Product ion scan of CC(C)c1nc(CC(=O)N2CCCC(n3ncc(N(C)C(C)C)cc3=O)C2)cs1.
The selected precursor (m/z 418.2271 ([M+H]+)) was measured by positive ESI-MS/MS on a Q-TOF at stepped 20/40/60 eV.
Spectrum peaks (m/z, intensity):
84.0817 19
126.0669 5
140.0536 12
168.0486 15
168.1141 30
251.1223 5
251.1875 33
418.2293 100
CCS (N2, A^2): 202.8
